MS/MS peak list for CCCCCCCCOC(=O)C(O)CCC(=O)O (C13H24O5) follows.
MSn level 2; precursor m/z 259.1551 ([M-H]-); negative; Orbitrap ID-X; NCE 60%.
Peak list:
high [>30%]	57.034	85.029	101.024	127.112
mid [5-30%]	44.998	125.097
